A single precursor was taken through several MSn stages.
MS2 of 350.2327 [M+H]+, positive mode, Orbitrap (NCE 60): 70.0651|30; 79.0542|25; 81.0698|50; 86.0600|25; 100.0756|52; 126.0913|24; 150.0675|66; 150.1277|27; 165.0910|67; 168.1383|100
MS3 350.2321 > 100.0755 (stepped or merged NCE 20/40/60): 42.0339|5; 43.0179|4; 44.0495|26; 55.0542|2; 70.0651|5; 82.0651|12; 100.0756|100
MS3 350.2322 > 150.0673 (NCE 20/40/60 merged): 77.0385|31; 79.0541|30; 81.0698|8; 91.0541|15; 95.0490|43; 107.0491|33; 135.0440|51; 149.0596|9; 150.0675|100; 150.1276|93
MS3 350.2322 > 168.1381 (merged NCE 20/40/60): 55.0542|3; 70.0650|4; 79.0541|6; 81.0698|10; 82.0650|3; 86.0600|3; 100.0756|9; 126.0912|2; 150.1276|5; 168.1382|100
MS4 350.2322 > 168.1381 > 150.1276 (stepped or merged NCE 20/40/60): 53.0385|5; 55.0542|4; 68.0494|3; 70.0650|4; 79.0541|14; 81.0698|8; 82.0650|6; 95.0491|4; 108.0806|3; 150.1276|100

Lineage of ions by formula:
C20H32NO4+ -(C15H22O3)-> C5H10NO+
C20H32NO4+ -(C11H22NO2)-> C9H10O2+
C20H32NO4+ -(C10H14O3)-> C10H18NO+ -(H2O)-> C10H16N+
What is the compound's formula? C20H31NO4. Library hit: Vernakalant. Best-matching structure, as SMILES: COc1ccc(CCOC2CCCCC2N2CCC(O)C2)cc1OC.
